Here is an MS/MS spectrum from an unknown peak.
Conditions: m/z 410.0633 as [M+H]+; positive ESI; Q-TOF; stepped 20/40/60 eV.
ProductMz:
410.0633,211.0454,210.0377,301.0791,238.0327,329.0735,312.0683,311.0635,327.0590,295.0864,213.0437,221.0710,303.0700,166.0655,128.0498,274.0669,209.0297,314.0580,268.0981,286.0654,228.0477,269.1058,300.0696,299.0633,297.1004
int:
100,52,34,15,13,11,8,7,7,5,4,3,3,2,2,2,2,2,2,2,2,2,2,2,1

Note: [M+H]+ assumed; M = 410.0633 - 1.0073 = 409.0560 Da.
Accurate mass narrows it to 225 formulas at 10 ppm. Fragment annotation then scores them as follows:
C17H16NO9P -0.6 ppm, 100%
C20H13ClFN5S -1.0 ppm, 100%
C20H15N3O3S2 +1.3 ppm, 100%
Same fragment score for C20H15N3O3S2 and C17H16NO9P; reported formula C20H15N3O3S2 (error +1.3 ppm, RDBE 15).
Interpretation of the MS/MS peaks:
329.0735 C20H13N2OS+, loss of H3NO2S
327.0590 C20H11N2OS+, loss of H5NO2S
311.0635 C20H11N2S+, loss of H5NO3S
301.0791 C19H13N2S+, loss of CH3NO3S
238.0327 C14H8NOS+, loss of C6H8N2O2S
210.0377 C13H8NS+, loss of C7H8N2O3S
Identified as NS(=O)(=O)c1cccc(NC(=O)c2cc(-c3cccs3)nc3ccccc23)c1 (molecular formula C20H15N3O3S2).
